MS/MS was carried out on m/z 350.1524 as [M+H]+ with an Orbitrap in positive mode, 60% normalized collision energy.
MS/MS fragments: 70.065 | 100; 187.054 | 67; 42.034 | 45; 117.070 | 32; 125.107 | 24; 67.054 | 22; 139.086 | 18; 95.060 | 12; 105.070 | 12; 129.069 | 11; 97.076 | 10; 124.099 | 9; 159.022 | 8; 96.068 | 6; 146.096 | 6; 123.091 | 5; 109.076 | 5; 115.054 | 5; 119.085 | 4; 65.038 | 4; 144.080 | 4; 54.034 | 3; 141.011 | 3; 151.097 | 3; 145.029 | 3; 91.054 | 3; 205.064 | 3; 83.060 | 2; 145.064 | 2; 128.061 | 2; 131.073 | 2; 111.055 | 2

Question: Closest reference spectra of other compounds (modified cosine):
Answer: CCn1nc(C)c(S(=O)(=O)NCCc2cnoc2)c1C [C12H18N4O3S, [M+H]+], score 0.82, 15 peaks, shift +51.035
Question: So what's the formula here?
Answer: C17H23N3O3S
Question: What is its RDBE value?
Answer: 8
Question: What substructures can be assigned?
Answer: sulfonamide; benzene ring; pyrazole
Question: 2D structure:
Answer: CCn1nc(C)c(S(=O)(=O)NCC2Cc3ccccc3CO2)c1C
